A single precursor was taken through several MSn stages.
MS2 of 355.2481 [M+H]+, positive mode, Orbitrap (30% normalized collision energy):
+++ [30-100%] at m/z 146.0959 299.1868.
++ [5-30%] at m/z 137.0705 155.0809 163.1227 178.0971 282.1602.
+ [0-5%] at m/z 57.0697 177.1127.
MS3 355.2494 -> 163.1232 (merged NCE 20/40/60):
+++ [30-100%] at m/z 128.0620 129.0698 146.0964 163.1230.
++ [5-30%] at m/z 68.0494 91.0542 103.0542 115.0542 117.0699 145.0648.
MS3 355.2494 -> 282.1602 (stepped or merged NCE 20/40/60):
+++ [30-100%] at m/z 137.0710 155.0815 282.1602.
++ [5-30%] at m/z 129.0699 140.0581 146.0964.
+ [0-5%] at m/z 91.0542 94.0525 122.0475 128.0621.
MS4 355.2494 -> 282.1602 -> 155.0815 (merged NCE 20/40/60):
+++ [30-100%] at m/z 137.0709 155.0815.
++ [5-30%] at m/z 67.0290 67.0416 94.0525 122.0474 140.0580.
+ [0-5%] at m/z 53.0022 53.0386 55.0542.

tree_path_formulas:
C21H31N4O+ -(C11H16N2O)-> C10H15N2+
C21H31N4O+ -(C4H11N)-> C17H20N3O+
FORMULA: C21H30N4O
SMILES: CC(C)c1cc(C(=O)N2CC(N)C(c3ccccc3)C2)nn1C(C)(C)C
